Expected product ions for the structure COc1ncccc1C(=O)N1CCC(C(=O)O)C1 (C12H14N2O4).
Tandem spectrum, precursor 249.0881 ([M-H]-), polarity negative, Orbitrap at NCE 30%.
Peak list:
abundant (> 30 %): 94.0294 [C5H4NO-],108.0451 [C6H6NO-],205.0977 [C11H13N2O2-],249.0877 [C12H13N2O4-]
less abundant (5–30 %): 41.9981 [CNO-],106.0294 [C6H4NO-]
low abundance (≤ 5 %): 78.0346 [C5H4N-],80.0501 [C5H6N-],96.0450 [C5H6NO-],119.0249 [C6H3N2O-],137.0354 [C6H5N2O2-],151.0509 [C7H7N2O2-],217.0616 [C11H9N2O3-]
